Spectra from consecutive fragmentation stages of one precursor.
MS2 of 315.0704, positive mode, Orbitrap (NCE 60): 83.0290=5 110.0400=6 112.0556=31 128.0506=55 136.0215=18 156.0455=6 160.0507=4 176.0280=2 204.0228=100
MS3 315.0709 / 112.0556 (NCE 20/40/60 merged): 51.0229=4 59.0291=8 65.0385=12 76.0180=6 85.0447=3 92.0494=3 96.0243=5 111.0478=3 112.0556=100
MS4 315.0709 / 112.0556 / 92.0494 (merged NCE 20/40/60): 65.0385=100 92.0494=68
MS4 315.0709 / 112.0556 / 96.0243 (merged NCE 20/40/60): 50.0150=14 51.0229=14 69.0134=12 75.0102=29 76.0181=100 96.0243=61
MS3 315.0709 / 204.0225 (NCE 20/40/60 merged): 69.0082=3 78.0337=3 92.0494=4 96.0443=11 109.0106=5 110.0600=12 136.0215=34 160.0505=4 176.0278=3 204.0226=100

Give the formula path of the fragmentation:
C15H12FN4OS+, minus C9H5N3OS gives C6H7FN+, minus FH gives C6H6N+
C15H12FN4OS+, minus C9H5N3OS gives C6H7FN+, minus CH4 gives C5H3FN+
C15H12FN4OS+, minus C6H6FN gives C9H6N3OS+
1. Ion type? [M+H]+
2. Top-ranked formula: C15H11FN4OS
3. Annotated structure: Cc1cnc(C(=O)Nc2nc(-c3ccccn3)cs2)c(F)c1
